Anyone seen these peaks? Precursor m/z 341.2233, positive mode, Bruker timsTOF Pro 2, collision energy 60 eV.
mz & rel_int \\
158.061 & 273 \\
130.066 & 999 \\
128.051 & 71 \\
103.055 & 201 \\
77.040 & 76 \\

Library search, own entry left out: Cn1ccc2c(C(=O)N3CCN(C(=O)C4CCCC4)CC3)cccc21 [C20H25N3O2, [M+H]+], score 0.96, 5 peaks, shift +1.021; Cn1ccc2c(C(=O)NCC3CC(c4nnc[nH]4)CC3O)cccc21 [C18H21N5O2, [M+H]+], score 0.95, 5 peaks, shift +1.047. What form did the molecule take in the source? [M+H]+. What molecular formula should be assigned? C21H28N2O2. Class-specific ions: 77.040 = phenyl. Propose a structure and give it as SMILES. Cn1ccc2c(C(=O)N3CCC(OC4CCCCC4)CC3)cccc21.
